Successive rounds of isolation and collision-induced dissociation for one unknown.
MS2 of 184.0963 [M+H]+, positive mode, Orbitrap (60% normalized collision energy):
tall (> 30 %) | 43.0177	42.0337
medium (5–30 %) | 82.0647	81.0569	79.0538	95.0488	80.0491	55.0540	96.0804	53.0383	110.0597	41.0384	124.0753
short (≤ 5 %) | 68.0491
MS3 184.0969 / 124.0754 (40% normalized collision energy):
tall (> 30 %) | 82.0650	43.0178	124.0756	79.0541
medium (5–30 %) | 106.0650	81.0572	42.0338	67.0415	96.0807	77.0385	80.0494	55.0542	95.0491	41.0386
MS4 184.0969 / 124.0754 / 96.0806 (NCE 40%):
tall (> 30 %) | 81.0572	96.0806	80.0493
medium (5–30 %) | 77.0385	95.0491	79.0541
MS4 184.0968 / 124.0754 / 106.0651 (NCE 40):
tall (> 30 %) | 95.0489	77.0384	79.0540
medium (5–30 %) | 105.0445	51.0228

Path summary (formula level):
C9H14NO3+, minus C2H4O2 gives C7H10NO+, minus CO gives C6H10N+
C9H14NO3+, minus C2H4O2 gives C7H10NO+, minus H2O gives C7H8N+
What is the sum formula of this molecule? C9H13NO3. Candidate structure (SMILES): n1oc(C)c(C(C)CC(=O)O)c1C.
